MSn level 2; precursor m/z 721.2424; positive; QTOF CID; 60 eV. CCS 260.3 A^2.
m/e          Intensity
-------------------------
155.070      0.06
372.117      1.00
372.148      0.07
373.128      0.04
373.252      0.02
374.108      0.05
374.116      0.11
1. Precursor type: [2M+Na]+
2. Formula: C17H20FN3O2S
3. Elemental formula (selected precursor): C34H40F2N6NaO4S2+
